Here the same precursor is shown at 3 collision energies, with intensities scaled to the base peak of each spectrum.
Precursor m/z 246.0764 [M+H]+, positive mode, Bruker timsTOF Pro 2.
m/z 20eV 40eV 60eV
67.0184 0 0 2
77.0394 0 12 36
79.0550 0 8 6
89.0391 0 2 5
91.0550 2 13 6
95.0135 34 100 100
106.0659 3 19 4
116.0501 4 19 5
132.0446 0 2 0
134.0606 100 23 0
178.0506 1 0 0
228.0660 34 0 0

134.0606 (C8H8NO+) dominates at low energy and 95.0135 (C5H3O2+) at high energy.
{"formula": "C13H11NO4", "smiles": "CN(C(=O)c1ccco1)c1ccccc1C(=O)O"}
